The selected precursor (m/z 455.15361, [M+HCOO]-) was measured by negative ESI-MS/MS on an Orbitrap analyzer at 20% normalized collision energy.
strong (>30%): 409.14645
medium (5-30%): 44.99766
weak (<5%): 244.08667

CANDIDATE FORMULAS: C22H20F2N4O2 (-0.1 ppm), C12H27ClN10S2 (+1.0 ppm), C11H23ClN10O5 (+3.1 ppm), C18H29Cl2FN2O3 (+3.6 ppm); 79 CHNOPSFCl formulas within 5 ppm
FORMULA: C22H20F2N4O2
SMILES: Cc1cc(CNC(=O)c2cc(C(=O)NCc3ccc(F)c(C)c3)ncn2)ccc1F
